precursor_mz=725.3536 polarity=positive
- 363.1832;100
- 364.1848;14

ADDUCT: [2M+H]+
FORMULA: C21H22N4O2
FRAGMENTS: 363.1832 C21H23N4O2+
INSTRUMENT: Bruker timsTOF Pro 2
COLLISION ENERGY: 20 eV
CCS: 253.4
